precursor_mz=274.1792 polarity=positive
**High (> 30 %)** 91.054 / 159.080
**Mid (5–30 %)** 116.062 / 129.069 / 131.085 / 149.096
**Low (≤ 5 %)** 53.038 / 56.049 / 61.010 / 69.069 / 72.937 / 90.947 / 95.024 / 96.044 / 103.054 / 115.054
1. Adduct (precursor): [M+H]+
2. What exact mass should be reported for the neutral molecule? 273.1729
3. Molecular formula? C17H23NO2
4. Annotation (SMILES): CC1(O)CCCN(C(=O)c2ccc3c(c2)CCCC3)C1
5. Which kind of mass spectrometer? Orbitrap ID-X
6. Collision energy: 60% (normalized)
